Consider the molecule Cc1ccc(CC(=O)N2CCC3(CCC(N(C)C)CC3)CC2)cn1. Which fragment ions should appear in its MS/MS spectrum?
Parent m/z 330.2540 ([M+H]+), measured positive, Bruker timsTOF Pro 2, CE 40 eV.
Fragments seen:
79.054,0.07 <C6H7+> / 93.070,0.06 <C7H9+> / 106.065,0.24 <C7H8N+> / 107.073,0.09 <C7H9N+> / 108.081,0.11 <C7H10N+> / 110.098,0.05 <C7H12N+> / 123.117,0.06 <C9H15+> / 134.061,0.82 <C8H8NO+> / 150.127,0.09 <C10H16N+> / 152.143,0.61 <C10H18N+> /
285.196,1.00 <C18H25N2O+> / 330.255,0.15 <C20H32N3O+>
CCS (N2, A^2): 193.1
